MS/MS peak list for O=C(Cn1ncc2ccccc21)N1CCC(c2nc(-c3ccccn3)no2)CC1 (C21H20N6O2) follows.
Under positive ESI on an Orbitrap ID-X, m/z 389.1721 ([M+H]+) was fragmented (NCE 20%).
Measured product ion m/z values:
389.1721 : 100, 131.0603 : 77, 231.1242 : 70, 259.1191 : 29, 243.1242 : 8, 159.0553 : 3
